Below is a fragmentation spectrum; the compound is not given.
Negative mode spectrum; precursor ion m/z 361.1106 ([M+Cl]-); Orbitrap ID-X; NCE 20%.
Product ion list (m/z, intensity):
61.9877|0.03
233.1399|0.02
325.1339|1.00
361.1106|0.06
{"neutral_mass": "326.1413", "precursor_ion": "C14H22ClN4O3S-", "fragments": "325.1339 C14H21N4O3S-", "neutral_losses": "ClH (hydrogen chloride) to 325.1339", "formula": "C14H22N4O3S", "rdbe": "6", "groups": "amide, sulfonamide, piperidine, pyrimidine", "smiles": "CCc1ncncc1C(=O)NC1CCN(S(=O)(=O)CC)CC1", "name": "N-[1-(ethanesulfonyl)piperidin-4-yl]-4-ethylpyrimidine-5-carboxamide"}
